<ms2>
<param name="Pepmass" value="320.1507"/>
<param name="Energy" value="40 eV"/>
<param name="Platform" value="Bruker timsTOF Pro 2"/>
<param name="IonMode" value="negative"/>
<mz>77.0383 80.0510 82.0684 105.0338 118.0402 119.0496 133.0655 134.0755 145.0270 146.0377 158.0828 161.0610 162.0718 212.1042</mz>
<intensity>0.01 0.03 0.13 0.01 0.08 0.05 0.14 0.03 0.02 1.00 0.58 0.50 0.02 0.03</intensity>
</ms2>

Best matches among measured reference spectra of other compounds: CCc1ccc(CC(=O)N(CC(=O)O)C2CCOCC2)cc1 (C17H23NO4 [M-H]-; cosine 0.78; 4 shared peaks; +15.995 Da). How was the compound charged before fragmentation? [M-H]-. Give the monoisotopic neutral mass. 321.1576. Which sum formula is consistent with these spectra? C17H23NO5. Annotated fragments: 161.0610 C10H9O2-, 158.0828 C7H12NO3-, 146.0377 C9H6O2-, 133.0655 C9H9O-, 119.0496 C8H7O-. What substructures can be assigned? carboxylic acid; amide; methoxy; benzene ring; pyrrolidine. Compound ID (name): 2-(methoxymethyl)-1-[3-(2-methoxyphenyl)propanoyl]pyrrolidine-2-carboxylic acid. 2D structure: COCC1(C(=O)O)CCCN1C(=O)CCc1ccccc1OC.
